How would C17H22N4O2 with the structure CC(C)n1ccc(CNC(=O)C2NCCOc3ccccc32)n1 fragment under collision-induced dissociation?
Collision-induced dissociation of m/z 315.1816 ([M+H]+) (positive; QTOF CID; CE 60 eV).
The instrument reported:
> 30 % at m/z 148.0769 [C9H10NO+].
5–30 % at m/z 146.0615 [C9H8NO+], 133.0532 [C6H5N4+], 131.0510 [C9H7O+], 121.0658 [C8H9O+], 120.0818 [C8H10N+], 120.0455 [C7H6NO+], 103.0549 [C8H7+], 93.0708 [C7H9+], 91.0551 [C7H7+], 81.0455 [C4H5N2+], 77.0394 [C6H5+].
≤ 5 % at m/z 130.0653 [C9H8N+], 119.0502 [C8H7O+], 118.0658 [C8H8N+], 107.0500 [C7H7O+].
